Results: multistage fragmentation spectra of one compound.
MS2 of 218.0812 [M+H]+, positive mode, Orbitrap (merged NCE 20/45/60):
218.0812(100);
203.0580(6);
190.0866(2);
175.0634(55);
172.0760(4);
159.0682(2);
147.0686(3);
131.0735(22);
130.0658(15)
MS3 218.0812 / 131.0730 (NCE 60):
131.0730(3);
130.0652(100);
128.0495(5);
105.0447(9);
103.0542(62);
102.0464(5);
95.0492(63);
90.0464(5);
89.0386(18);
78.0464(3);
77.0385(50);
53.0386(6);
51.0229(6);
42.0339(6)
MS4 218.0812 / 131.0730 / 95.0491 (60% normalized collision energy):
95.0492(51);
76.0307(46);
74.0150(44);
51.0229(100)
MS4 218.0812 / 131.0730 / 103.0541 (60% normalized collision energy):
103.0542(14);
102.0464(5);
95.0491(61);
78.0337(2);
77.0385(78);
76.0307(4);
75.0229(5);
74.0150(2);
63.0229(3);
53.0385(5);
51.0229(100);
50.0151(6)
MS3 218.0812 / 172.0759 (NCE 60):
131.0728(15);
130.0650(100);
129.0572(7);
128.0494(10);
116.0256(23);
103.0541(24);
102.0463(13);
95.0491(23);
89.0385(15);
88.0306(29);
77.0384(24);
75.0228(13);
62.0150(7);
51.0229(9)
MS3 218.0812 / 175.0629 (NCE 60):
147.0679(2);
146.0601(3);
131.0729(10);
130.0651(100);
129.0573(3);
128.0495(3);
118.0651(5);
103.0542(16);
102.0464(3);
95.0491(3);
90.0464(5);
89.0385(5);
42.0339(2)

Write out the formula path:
C12H12NO3+, minus C3H3O3 gives C9H9N+, minus CH2N gives C8H7+
C12H12NO3+, minus CH2O2 gives C11H10NO+
C12H12NO3+, minus C2H3O gives C10H9NO2+
formula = C12H11NO3
smiles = COc1ccc2nc(C)cc(C(=O)O)c2c1
